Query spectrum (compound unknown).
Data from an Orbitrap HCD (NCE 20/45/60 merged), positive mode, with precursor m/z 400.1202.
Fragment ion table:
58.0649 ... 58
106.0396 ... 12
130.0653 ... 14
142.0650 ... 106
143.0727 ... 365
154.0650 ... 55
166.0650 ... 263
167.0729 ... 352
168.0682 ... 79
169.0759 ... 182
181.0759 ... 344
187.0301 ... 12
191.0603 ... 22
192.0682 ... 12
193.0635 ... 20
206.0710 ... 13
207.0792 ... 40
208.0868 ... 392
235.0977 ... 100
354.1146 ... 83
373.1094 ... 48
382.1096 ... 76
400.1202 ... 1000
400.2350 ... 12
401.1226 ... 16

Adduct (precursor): [M+H]+. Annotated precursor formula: C22H15FN5O2+. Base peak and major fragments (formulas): 382.1096 C22H13FN5O+, 354.1146 C21H13FN5+, 142.0650 C10H8N+. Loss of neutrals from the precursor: H2O (water) to 382.1096; CH2O2 (formic acid (or H2O + CO)) to 354.1146. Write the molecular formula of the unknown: C22H14FN5O2. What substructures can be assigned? carboxylic acid, benzene ring, pyridine, imidazole, aryl fluoride. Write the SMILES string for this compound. O=C(O)c1ccc(-c2cnc3ncc(Cc4ccc5ncccc5c4)n3n2)cc1F.
